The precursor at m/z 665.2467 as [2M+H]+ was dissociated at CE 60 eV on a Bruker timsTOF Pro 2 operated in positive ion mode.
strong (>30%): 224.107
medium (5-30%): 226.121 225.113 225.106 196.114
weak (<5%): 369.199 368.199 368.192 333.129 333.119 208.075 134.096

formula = C17H20N2O3S
precursor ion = C34H41N4O6S2+
smiles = CCNS(=O)(=O)c1ccc(CC(=O)Nc2ccccc2C)cc1
